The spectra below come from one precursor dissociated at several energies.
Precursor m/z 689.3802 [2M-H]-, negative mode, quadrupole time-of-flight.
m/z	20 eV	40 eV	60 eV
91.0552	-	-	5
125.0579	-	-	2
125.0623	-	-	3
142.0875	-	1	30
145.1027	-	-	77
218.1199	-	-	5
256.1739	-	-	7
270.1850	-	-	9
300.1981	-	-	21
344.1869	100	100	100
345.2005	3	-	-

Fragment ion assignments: 344.1869 C20H26NO4-; 300.1981 C19H26NO2-; 145.1027 C11H13-; 142.0875 C7H12NO2-
Provide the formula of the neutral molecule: C20H27NO4
Structure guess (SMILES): C1CN(C(=O)C2CCOC(C)C2)CCC1Cc1ccccc1C(=O)O
Best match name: 2-{[1-(2-methyloxane-4-carbonyl)piperidin-4-yl]methyl}benzoic acid
